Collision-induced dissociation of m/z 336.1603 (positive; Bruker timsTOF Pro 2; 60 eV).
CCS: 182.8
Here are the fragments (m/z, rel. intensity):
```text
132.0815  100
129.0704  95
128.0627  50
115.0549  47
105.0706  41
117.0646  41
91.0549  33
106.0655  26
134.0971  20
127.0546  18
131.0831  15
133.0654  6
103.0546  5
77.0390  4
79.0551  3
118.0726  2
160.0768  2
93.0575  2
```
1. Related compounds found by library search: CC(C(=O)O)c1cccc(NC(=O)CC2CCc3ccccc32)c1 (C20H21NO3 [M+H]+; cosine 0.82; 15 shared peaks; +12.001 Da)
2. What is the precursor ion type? [M+H]+
3. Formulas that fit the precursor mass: C12H23FN5O3P (+2.3 ppm), C21H21NO3 (+2.6 ppm), C8H24Cl2FN9 (+4.3 ppm); 43 CHNOPSFCl formulas within 10 ppm
4. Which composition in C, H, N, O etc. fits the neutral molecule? C21H21NO3
5. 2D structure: O=C(CC1(C(=O)O)Cc2ccccc2C1)Nc1ccc2c(c1)CCC2
